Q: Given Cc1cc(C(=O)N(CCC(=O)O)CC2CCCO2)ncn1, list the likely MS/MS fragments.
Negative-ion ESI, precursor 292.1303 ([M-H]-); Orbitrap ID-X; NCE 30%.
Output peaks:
220.1095 : 100; 93.0455 : 34; 136.0515 : 5
